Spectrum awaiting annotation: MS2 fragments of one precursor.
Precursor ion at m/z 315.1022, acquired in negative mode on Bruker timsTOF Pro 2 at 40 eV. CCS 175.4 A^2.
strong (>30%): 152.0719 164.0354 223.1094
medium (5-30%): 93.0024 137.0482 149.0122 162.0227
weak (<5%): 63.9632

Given [M-H]-, one obtains M = 315.1022 + 1.0073 = 316.1095 Da.
Exam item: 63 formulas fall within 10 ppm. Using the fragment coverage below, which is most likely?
C11H14F2N6O3 -0.2 ppm, 99%
C13H20N2O5S +0.6 ppm, 100%
C14H13FN6O2 +3.4 ppm, 99%
A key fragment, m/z 63.9632, matches O2S- derived from C13H20N2O5S and has no counterpart in C11H14F2N6O3.
Final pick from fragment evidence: C13H20N2O5S, at +0.6 ppm, RDBE 5.
Observed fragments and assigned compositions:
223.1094 C11H15N2O3-, loss of C2H4O2S
164.0354 C8H6NO3-, loss of C5H13NO2S
162.0227 C5H8NO3S-, loss of C8H11NO2
152.0719 C8H10NO2-, loss of C5H9NO3S
137.0482 C7H7NO2-, loss of C6H12NO3S
Fragment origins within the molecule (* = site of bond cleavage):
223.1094 *N(C)CC(=O)Nc1cc(OC)cc(OC)c1
162.0227 *C(=O)CN(C)S(=O)(=O)CC
152.0719 *Nc1cc(OC)cc(OC)c1
All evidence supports C13H20N2O5S with the connectivity CCS(=O)(=O)N(C)CC(=O)Nc1cc(OC)cc(OC)c1.
